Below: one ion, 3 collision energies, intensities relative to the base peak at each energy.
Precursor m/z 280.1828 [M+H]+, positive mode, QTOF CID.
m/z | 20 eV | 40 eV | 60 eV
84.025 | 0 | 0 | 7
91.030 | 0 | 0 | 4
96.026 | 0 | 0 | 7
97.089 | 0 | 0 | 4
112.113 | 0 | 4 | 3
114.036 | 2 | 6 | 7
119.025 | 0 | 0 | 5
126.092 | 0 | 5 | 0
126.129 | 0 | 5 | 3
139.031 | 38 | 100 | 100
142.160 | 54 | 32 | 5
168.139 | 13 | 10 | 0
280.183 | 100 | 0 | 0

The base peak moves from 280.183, C15H23FN3O+, at the lowest energy to 139.031, C6H4FN2O+, at the highest.
Fragments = 168.139 C10H18NO+; 142.160 C9H20N+; 139.031 C6H4FN2O+
Formula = C15H22FN3O
Smiles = C1CN(C(=O)Nc2ccncc2F)CCC1C(C)(C)C
Name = 4-tert-butyl-N-(3-fluoropyridin-4-yl)piperidine-1-carboxamide
